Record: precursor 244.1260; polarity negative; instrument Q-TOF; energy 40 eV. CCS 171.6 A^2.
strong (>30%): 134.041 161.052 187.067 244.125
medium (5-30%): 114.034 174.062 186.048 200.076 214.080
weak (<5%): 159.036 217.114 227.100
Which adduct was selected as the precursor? [M-H]-
Molecular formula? C14H16FN3
Substructures: secondary amine; benzene ring; piperidine; imidazole; aryl fluoride
Compound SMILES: Fc1cccc(-c2c[nH]c(C3CCCCN3)n2)c1
